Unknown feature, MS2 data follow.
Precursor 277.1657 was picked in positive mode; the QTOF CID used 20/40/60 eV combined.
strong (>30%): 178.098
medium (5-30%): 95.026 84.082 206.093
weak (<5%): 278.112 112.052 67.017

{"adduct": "[M+H]+", "neutral_mass": "276.1586", "precursor_ion": "C14H21N4O2+", "fragments": "206.093 C10H12N3O2+; 178.098 C9H12N3O+; 95.026 C4H3N2O+; 84.082 C5H10N+", "formula": "C14H20N4O2", "rdbe": "7", "groups": "amide; pyrazole", "smiles": "O=C(NC1(C(=O)NCC2CC2)CCCC1)c1cc[nH]n1"}
